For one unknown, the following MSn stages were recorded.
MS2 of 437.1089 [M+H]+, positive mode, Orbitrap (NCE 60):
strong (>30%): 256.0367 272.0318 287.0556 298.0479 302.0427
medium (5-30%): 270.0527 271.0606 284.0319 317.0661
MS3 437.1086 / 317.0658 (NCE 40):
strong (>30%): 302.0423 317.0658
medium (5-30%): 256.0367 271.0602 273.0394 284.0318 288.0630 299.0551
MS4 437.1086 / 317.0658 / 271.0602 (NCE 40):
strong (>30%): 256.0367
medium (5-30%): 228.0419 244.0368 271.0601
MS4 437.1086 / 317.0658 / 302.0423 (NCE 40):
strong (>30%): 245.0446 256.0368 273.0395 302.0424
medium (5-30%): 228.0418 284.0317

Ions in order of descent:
C20H21O11+, minus C4H8O4 gives C16H13O7+, minus CH2O2 gives C15H11O5+
C20H21O11+, minus C4H8O4 gives C16H13O7+, minus CH3 gives C15H10O7+
formula	C20H20O11
class	Organoheterocyclic compounds > Benzopyrans > 1-benzopyrans
smiles	COc1c(O)ccc2c(=O)c3c(O)c(C4OC(CO)C(O)C(O)C4O)c(O)cc3oc12
name	Irisxanthone
